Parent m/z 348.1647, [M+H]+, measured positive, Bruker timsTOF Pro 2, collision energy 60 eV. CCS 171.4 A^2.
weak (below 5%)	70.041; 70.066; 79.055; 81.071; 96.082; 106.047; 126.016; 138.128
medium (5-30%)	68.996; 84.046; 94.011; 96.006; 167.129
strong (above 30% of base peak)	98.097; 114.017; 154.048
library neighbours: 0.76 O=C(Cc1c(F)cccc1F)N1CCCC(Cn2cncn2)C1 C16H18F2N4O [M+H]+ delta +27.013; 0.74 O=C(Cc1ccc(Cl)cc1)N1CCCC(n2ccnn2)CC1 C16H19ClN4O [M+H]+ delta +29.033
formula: C14H20F3N5O2
fragments: 154.048 C5H7F3NO+, 114.017 C2H3F3NO+, 98.097 C6H12N+, 96.006 C2HF3N+, 94.011 C2H2F2NO+
smiles: CC(C)(NC(=O)C(F)(F)F)C(=O)N1CCCC(Cn2cncn2)C1
